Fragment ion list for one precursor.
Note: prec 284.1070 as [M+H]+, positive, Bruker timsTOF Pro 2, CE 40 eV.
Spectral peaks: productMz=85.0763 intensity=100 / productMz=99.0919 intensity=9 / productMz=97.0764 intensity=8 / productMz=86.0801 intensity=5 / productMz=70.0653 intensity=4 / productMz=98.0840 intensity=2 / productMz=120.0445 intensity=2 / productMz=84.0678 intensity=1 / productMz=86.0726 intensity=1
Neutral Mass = 283.0991
Formula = C12H17N3O3S
Groups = amide, secondary amine, sulfonamide, benzene ring, piperazine
Smiles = CC1CN(S(=O)(=O)c2cccc(C(N)=O)c2)CCN1
